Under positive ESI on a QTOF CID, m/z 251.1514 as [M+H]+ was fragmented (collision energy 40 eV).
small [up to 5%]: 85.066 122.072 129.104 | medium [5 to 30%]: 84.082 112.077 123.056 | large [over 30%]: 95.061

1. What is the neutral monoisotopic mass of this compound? 250.1430
2. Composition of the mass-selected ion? C12H19N4O2+
3. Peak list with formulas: 123.056 C6H7N2O+, 112.077 C6H10NO+, 95.061 C5H7N2+
4. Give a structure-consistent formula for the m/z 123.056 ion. C6H7N2O+
5. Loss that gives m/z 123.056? C6H12N2O
6. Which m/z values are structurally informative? 84.082 = tetrahydropyridinium (piperidine type)
7. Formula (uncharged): C12H18N4O2
8. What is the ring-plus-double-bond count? 6
9. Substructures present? amide; lactam; pyrazole
10. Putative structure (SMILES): Cc1cc(CC(=O)NC2CCC(=O)NC2C)n[nH]1
